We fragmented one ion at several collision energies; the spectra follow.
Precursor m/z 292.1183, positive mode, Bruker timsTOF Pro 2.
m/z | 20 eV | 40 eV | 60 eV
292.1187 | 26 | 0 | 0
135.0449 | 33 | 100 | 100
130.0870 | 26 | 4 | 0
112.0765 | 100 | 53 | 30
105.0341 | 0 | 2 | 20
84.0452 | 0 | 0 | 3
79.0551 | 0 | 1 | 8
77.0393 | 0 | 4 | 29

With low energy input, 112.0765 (C6H10NO+) is the prominent product ion; with high energy input, 135.0449 (C8H7O2+) is.
{"adduct": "[M+H]+", "formula": "C15H17NO5", "smiles": "O=C(Cc1ccc2c(c1)OCO2)NC1CCC(C(=O)O)C1", "name": "(1R,3S)-3-[2-(1,3-dioxaindan-5-yl)acetamido]cyclopentane-1-carboxylic acid"}
